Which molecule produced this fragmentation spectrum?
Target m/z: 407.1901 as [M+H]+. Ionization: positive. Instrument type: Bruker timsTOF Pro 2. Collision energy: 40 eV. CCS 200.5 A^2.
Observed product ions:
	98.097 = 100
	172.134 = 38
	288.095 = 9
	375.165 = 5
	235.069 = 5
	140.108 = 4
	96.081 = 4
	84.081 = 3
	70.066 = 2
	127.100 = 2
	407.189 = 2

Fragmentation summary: 375.165 C19H21F2N4O2+; 288.095 C15H12F2N3O+; 235.069 C12H9F2N2O+; 172.134 C9H18NO2+; 98.097 C6H12N+. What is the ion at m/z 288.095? C15H12F2N3O+. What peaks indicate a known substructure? 84.081 = tetrahydropyridinium (piperidine type). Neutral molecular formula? C20H24F2N4O3. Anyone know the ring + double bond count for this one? 10. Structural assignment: COCC(O)CN1CCC(Nc2c(C#N)cnc3ccc(OC(F)F)cc23)CC1. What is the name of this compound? 6-(difluoromethoxy)-4-{[1-(2-hydroxy-3-methoxypropyl)piperidin-4-yl]amino}quinoline-3-carbonitrile.
